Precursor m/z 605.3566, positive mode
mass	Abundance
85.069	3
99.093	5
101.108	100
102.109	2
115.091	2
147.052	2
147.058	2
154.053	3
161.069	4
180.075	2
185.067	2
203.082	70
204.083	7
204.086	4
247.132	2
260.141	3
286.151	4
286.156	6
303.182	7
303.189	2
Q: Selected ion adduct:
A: [2M+H]+
Q: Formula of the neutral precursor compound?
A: C16H22N4O2
Q: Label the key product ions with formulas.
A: 303.182 C16H23N4O2+; 286.156 C16H20N3O2+; 203.082 C11H11N2O2+; 101.108 C5H13N2+; 99.093 C5H11N2+
Q: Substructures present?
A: amide; secondary amine; benzene ring; piperazine; imidazole
Q: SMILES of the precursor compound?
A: O=c1[nH]c2ccc(CCCC(=O)N3CCNCC3C)cc2[nH]1
Q: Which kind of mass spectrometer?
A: Bruker timsTOF Pro 2
Q: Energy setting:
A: 60 eV
Q: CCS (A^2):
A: 238.8
